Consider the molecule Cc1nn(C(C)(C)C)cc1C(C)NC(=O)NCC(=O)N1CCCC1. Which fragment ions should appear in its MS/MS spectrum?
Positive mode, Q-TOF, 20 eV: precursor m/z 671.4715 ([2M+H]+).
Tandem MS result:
336.240 <100>[C17H30N5O2+]  165.139 <53>[C10H17N2+]  172.109 <12>[C7H14N3O2+]
139.125 <5>[C8H15N2+]  129.102 <4>[C6H13N2O+]
Collision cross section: 256.7
